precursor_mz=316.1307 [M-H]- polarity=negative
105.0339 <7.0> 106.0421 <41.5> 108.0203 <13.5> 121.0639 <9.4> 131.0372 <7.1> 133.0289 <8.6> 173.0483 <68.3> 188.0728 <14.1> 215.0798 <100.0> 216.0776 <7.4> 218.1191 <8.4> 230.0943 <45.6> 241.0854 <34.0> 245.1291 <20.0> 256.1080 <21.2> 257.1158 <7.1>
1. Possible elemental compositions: C16H19N3O4 (+1.3 ppm), C12H23F3NO3P (+3.8 ppm), C14H18F3N3O2 (+9.0 ppm); 41 CHNOPSFCl formulas within 10 ppm
2. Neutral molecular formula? C16H19N3O4
3. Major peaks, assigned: 256.1080 C14H14N3O2-; 230.0943 C12H12N3O2-; 216.0776 C11H10N3O2-; 133.0289 C8H5O2-; 121.0639 C8H9O-; 108.0203 C4H2N3O-; 106.0421 C5H4N3-; 105.0339 C7H5O-
4. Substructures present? carboxylic acid; amide; methoxy; benzene ring; pyrazole
5. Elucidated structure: c1(C)ccc(C(=O)Nc2cnn(C(C)(C)C(=O)O)c2)cc1OC
6. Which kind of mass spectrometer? Bruker timsTOF Pro 2
7. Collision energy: 40 eV
8. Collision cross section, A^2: 175.3
